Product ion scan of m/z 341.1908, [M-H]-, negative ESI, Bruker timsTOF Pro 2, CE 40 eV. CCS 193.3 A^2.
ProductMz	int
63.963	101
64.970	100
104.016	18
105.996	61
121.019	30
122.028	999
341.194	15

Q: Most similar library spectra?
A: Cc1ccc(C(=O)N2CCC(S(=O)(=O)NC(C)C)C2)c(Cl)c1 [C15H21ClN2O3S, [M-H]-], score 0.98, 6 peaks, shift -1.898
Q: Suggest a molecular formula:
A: C17H30N2O3S
Q: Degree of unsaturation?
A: 4
Q: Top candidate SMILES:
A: CC(C)NS(=O)(=O)C1CCN(C(=O)C2CC2C2CCCCC2)C1
